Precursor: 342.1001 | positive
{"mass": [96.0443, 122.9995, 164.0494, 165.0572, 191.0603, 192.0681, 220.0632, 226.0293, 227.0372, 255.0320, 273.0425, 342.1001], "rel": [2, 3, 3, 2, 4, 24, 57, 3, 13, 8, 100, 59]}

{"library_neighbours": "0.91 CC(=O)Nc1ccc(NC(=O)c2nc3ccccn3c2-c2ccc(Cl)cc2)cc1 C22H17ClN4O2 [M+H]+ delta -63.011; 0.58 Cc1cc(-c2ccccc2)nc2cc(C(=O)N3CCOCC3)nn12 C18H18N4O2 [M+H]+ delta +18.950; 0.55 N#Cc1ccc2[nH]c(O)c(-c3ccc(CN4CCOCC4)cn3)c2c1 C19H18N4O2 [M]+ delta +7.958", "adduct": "[M+H]+", "neutral_mass": "341.0931", "formula": "C18H16ClN3O2", "fragments": "255.0320 C14H8ClN2O+; 227.0372 C13H8ClN2+; 192.0681 C13H8N2+", "name": "4-[3-(4-CHLOROPHENYL)IMIDAZO[1,2-A]PYRIDINE-2-CARBONYL]MORPHOLINE", "smiles": "O=C(c1nc2ccccn2c1-c1ccc(Cl)cc1)N1CCOCC1", "instrument": "Orbitrap ID-X, MSn scans merged into one pseudo-MS2", "collision_energy": "NCE 20/30/40/60 merged"}
